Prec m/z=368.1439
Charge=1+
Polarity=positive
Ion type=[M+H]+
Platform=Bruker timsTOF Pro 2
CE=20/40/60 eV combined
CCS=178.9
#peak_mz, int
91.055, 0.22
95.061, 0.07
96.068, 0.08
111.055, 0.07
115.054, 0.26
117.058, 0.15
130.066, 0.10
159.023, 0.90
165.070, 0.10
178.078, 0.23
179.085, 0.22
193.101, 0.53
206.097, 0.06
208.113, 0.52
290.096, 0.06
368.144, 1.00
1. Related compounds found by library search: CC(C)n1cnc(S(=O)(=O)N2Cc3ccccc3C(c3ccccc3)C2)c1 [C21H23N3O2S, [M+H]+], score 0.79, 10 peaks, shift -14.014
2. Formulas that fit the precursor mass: C20H21N3O2S (+3.2 ppm), C12H17N9O5 (+3.7 ppm), C11H21N5O9 (+7.3 ppm), C13H18FN9OS (+7.4 ppm), C20H18FN3O3 (+9.3 ppm); 87 CHNOPSFCl formulas within 10 ppm
3. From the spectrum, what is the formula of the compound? C20H21N3O2S
4. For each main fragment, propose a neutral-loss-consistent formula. 208.113 C15H14N+; 193.101 C15H13+; 179.085 C14H11+; 178.078 C14H10+; 165.070 C13H9+; 117.058 C8H7N+; 115.054 C9H7+; 91.055 C7H7+
5. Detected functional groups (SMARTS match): sulfonamide, benzene ring, pyrazole
6. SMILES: Cc1nn(C)cc1S(=O)(=O)N1Cc2ccccc2C(c2ccccc2)C1
